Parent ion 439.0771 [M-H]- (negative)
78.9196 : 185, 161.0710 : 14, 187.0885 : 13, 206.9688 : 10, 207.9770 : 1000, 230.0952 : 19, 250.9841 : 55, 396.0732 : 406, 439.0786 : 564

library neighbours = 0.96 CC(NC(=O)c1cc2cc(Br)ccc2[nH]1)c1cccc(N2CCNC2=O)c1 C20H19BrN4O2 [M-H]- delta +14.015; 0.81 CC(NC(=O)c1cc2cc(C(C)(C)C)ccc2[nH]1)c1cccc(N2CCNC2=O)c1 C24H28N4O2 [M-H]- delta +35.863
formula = C21H21BrN4O2
fragments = 396.0732 C20H19BrN3O-, 207.9770 C9H7BrN-, 78.9196 Br-
neutral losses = CHNO (isocyanic acid) to 396.0732
smiles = Cc1c(Br)ccc2[nH]c(C(=O)NC(C)c3cccc(N4CCNC4=O)c3)cc12
instrument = Bruker timsTOF Pro 2
collision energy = 40 eV
ccs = 195.4
